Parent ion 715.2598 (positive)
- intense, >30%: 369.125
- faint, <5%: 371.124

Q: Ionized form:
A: [2M+Na]+
Q: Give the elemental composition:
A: C18H22N2O3S
Q: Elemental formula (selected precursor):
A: C36H44N4NaO6S2+
Q: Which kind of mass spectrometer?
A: Bruker timsTOF Pro 2
Q: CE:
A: 40 eV
Q: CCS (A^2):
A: 256.9
